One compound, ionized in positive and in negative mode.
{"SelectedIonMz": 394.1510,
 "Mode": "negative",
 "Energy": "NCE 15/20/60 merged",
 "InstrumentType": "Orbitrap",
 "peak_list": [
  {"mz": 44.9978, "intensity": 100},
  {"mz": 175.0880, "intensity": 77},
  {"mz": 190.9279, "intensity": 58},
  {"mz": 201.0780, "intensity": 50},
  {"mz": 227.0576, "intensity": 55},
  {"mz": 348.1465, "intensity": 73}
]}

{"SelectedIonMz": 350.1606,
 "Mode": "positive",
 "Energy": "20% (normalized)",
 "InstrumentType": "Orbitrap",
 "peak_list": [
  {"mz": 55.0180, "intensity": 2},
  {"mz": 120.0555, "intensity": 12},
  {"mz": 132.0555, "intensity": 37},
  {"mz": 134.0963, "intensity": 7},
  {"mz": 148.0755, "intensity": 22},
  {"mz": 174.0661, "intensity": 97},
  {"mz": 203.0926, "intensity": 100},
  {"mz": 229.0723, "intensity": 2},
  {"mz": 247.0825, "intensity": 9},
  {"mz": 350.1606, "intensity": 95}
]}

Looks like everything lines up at 349.1528 from 394.1510 as [M+HCOO]-; 349.1533 from 350.1606 as [M+H]+ neutral.
FORMULA	C19H19N5O2
FRAGMENTS	from the [M+H]+ precursor, 203.0926 C10H11N4O+; 174.0661 C9H8N3O+; 148.0755 C9H10NO+; 132.0555 C7H6N3+; 120.0555 C6H6N3+
SMILES	Cc1ccc(NC(=O)N2CC(c3nc(-c4cccnc4)no3)C2)cc1C
